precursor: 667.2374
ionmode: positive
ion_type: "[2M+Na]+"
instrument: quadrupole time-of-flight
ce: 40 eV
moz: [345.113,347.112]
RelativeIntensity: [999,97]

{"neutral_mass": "322.1239", "formula": "C17H22O4S", "fragments": "345.113 C17H22NaO4S+"}
